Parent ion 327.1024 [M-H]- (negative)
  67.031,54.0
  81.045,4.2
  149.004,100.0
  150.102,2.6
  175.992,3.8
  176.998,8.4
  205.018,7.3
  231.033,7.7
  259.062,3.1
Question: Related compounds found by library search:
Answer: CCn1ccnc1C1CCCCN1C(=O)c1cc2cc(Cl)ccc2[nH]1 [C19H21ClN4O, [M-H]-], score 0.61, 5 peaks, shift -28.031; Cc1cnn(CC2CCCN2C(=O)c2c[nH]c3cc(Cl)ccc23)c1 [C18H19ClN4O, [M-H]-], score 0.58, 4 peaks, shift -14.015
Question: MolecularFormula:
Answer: C17H17ClN4O
Question: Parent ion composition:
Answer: C17H16ClN4O-
Question: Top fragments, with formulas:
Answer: 231.033 C12H8ClN2O-, 205.018 C10H6ClN2O-, 175.992 C9H3ClNO-, 149.004 C8H4ClN-, 81.045 C4H5N2-, 67.031 C3H3N2-
Question: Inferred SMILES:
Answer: C1CCN(C(=O)c2c[nH]c3cc(Cl)ccc23)CC1n1cccn1
Question: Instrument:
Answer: Bruker timsTOF Pro 2
Question: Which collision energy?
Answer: 60 eV
Question: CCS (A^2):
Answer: 178.2
